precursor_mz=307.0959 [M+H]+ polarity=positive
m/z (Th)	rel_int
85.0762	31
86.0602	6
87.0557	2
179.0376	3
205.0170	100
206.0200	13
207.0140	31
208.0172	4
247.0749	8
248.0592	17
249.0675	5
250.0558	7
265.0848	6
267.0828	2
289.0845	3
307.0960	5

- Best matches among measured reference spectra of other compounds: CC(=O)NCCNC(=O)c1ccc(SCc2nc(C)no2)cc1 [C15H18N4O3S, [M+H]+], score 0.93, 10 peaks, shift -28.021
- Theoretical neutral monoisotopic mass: 306.0884
- Provide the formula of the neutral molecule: C14H15ClN4O2
- Please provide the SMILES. CC(=O)NCCNC(=O)c1cnn(-c2ccc(Cl)cc2)c1
- Which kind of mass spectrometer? Bruker timsTOF Pro 2
- Which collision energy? 20 eV
- CCS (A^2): 175.2
